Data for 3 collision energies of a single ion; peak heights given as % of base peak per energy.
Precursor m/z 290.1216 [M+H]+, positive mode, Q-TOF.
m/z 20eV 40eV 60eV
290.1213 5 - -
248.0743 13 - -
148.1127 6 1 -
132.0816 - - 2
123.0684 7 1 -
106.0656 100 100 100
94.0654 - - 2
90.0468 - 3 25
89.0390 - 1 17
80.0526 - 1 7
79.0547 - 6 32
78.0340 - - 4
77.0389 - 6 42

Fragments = 248.0743 C13H14NO2S+; 106.0656 C7H8N+; 90.0468 C7H6+; 89.0390 C7H5+; 79.0547 C6H7+; 77.0389 C6H5+
Formula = C16H19NO2S
Smiles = C(c1cccc(NC(C)C)c1)S(=O)(=O)c1ccccc1
Name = 3-[(benzenesulfonyl)methyl]-N-(propan-2-yl)aniline
